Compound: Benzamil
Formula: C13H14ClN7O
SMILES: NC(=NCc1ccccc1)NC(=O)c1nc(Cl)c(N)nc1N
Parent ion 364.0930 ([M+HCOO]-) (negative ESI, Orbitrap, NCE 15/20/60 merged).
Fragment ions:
30-100%: 318.086
5-30%: 41.998 65.014 66.009 108.020 131.061 143.012 186.018
